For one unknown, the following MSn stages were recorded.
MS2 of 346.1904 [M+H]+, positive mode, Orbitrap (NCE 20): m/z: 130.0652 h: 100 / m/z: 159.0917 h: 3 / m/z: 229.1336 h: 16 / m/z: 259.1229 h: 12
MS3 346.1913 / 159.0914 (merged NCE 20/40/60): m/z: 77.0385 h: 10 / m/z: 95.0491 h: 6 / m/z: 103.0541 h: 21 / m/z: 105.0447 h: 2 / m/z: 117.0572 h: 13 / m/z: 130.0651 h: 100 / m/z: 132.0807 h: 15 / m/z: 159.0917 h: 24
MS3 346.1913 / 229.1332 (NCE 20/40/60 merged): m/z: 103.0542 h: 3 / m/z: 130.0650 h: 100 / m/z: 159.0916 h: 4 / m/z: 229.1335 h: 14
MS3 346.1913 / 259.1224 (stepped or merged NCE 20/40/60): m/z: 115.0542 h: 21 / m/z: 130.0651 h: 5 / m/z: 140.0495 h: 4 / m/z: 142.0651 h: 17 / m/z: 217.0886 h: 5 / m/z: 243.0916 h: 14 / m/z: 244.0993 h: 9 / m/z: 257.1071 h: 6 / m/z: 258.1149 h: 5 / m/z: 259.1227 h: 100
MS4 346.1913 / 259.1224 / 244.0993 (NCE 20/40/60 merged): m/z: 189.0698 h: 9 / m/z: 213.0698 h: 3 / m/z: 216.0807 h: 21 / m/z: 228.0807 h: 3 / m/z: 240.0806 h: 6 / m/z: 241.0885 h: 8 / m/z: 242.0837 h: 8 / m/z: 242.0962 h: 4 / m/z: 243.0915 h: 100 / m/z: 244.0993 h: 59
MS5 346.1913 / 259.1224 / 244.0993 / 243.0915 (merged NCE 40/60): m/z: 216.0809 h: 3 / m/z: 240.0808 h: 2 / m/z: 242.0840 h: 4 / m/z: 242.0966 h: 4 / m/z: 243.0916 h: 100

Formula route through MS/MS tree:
C22H24N3O+, minus C12H13NO gives C10H11N2+
C22H24N3O+, minus C8H7N gives C14H17N2O+
C22H24N3O+, minus C4H9NO gives C18H15N2+, minus CH3 gives C17H12N2+, minus H gives C17H11N2+
Formula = C22H23N3O
Smiles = CCCC(=O)N(Cc1cccc2[nH]ccc12)Cc1cccc2[nH]ccc12
